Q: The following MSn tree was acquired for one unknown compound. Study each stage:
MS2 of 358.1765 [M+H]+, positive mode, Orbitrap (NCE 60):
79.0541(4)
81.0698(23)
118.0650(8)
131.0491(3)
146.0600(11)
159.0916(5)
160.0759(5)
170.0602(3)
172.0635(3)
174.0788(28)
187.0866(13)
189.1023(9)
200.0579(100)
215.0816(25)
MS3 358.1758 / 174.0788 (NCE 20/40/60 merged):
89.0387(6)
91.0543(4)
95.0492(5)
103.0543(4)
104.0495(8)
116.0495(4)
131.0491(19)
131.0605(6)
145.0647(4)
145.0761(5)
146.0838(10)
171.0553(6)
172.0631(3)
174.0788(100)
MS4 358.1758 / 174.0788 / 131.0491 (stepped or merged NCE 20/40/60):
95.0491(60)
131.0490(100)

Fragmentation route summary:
C19H24N3O4+, minus C9H14NO3 gives C10H10N2O+, minus CH3N2 gives C9H7O+
1. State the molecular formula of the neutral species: C19H23N3O4
2. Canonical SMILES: n1c(-c2ccccc2OC)c(C(=O)NC2CCC(C(=O)O)CC2)cn1C
3. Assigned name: 4-[3-(2-methoxyphenyl)-1-methyl-1H-pyrazole-4-amido]cyclohexane-1-carboxylic acid
